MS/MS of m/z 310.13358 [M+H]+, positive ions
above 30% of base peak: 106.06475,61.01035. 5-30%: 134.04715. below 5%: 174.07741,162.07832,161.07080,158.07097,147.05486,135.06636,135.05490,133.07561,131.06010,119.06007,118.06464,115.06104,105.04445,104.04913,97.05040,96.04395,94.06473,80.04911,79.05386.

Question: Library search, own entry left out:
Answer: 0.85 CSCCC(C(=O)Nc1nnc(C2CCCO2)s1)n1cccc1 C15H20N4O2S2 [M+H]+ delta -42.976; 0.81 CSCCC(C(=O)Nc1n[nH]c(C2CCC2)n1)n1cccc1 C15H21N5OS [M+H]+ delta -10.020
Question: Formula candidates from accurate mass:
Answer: C7H18F3N5O5 (+1.0 ppm), C13H19N5O2S (+1.2 ppm), C10H17F2N5O4 (+4.7 ppm); 17 CHNOPSFCl formulas within 5 ppm
Question: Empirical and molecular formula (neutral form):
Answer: C13H19N5O2S
Question: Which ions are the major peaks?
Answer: 106.06475 C7H8N+, 94.06473 C6H8N+, 79.05386 C6H7+, 61.01035 C2H5S+
Question: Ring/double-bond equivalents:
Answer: 7
Question: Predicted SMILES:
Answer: N(C(=O)C(CCSC)n1cccc1)c1n[nH]c(COC)n1
Question: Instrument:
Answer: Orbitrap ID-X
Question: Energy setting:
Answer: NCE 60%
